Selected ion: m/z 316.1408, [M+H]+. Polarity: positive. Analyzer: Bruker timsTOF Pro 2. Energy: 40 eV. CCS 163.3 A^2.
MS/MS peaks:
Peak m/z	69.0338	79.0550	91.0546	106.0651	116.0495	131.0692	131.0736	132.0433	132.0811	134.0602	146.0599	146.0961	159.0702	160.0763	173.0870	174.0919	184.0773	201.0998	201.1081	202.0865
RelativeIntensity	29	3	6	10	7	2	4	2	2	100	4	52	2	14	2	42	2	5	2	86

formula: C15H17N5O3
smiles: CN(C(=O)C1CC1)c1ccccc1C(=O)NCc1n[nH]c(=O)[nH]1
